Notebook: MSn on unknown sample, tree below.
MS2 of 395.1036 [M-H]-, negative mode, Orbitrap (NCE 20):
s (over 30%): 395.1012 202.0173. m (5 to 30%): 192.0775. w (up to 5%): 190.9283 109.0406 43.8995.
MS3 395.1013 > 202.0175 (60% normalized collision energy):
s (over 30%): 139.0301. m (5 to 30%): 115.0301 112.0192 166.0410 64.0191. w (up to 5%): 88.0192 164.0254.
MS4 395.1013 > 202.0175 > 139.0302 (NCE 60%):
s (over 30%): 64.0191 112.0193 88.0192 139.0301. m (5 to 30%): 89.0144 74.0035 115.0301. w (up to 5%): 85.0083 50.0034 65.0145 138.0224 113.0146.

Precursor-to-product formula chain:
C19H16ClN6O2- -(C9H11N3O2)-> C10H5ClN3- -(CH2ClN)-> C9H3N2-
Empirical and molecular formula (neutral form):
C19H17ClN6O2
Canonical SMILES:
CC(=O)c1cc(C(=O)NC(C)Cn2ccc(-c3ccc(C#N)c(Cl)c3)n2)[nH]n1
